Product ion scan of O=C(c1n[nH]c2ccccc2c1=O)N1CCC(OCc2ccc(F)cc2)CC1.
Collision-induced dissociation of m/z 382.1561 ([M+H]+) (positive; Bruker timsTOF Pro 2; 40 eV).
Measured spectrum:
83.030:4 100.076:6[C5H10NO+] 109.046:100[C7H6F+] 117.045:2 145.041:29 173.035:34
